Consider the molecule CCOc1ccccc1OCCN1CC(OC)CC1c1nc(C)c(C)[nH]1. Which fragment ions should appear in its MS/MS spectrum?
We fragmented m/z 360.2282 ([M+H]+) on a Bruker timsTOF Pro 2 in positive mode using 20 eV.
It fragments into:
mass = { 97.077,232.134,264.160,328.203,360.229 };
RelativeIntensity = { 126,136,999,33,953 };
